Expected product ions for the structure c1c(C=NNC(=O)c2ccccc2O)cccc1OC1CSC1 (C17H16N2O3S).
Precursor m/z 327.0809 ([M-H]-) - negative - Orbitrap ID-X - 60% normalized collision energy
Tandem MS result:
m/z 41.998 height 32 ion CNO-
m/z 58.996 height 6 ion C2H3S-
m/z 91.018 height 11 ion C6H3O-
m/z 92.026 height 30 ion C6H4O-
m/z 93.034 height 100 ion C6H5O-
m/z 107.050 height 4 ion C7H7O-
m/z 108.003 height 7
m/z 108.021 height 6
m/z 118.029 height 68 ion C7H4NO-
m/z 133.065 height 5 ion C9H9O-
m/z 135.056 height 5 ion C7H7N2O-
m/z 136.040 height 47 ion C7H6NO2-
m/z 143.049 height 8
m/z 145.065 height 10 ion C10H9O-
